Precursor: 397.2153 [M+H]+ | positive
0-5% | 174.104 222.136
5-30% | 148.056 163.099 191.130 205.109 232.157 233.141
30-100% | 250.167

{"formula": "C21H25FN6O", "precursor_ion": "C21H26FN6O+", "fragments": "250.167 C12H20N5O+, 233.141 C12H17N4O+, 148.056 C9H7FN+", "smiles": "CNC(=O)c1nc(C)c(C)c(N2CCC(NCc3cc4c(F)cccc4[nH]3)C2)n1", "instrument": "Bruker timsTOF Pro 2", "collision_energy": "40 eV", "ccs": "183.8"}
